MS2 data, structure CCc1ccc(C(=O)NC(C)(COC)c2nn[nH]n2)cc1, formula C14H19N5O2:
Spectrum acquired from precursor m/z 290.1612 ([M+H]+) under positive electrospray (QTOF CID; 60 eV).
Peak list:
77.0393 100
79.0549 93
90.0479 3
103.0551 89
105.0704 73
117.0579 2
133.0675 48
Ion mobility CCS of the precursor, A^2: 170.5
